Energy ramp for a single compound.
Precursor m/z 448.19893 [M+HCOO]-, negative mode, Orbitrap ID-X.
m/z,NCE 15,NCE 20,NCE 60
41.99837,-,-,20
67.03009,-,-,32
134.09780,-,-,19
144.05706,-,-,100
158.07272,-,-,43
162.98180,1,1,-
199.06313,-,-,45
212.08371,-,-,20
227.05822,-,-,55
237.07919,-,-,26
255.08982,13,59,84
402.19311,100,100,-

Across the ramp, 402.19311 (C23H24N5O2-) is the base peak at the low end and 144.05706 (C8H6N3-) at the high end.
1. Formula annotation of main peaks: 402.19311 C23H24N5O2-, 255.08982 C13H11N4O2-, 237.07919 C13H9N4O-, 212.08371 C12H10N3O-, 199.06313 C10H7N4O-, 158.07272 C9H8N3-, 144.05706 C8H6N3-, 134.09780 C9H12N-
2. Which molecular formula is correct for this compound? C23H25N5O2
3. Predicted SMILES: Cc1cc(C)c(N2CC(C(=O)NCc3ccnc(-n4ccnc4)c3)CC2=O)c(C)c1
